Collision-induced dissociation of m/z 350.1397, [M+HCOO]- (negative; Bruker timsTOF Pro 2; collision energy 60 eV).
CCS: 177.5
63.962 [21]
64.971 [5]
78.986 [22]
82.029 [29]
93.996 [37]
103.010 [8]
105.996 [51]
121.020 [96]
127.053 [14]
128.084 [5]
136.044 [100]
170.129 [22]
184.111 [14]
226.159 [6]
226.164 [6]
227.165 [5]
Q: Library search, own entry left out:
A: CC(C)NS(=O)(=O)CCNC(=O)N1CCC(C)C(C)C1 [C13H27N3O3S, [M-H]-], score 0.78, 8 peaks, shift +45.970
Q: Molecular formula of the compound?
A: C12H23N3O4S
Q: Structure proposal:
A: CC(C)N(CCCNC(=O)C1CCC(=O)N1)S(C)(=O)=O
Q: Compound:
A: 5-oxo-N-{3-[N-(propan-2-yl)methanesulfonamido]propyl}pyrrolidine-2-carboxamide
